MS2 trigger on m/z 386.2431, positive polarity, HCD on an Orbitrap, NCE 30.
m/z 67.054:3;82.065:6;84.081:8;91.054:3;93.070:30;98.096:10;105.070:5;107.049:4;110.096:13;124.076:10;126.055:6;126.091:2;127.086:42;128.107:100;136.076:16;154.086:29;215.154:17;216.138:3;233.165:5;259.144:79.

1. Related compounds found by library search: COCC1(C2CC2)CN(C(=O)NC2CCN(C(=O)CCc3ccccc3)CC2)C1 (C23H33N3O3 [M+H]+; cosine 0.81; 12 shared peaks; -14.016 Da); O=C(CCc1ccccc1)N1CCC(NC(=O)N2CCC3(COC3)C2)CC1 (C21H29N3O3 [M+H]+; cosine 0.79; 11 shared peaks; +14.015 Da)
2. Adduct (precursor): [M+H]+
3. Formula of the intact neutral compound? C22H31N3O3
4. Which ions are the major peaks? 259.144 C15H19N2O2+; 128.107 C7H14NO+; 127.086 C6H11N2O+
5. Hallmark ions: 84.081 = tetrahydropyridinium (piperidine type)
6. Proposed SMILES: c1ccccc1CCC(=O)N1CCC(NC(=O)N2CCC3(CCO3)CC2)CC1
